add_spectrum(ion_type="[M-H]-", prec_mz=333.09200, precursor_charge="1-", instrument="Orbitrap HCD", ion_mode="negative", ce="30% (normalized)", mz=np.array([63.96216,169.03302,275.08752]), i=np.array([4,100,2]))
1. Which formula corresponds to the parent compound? C16H18N2O4S
2. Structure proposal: CCc1ccccc1S(=O)(=O)N(CC(=O)O)Cc1cccnc1
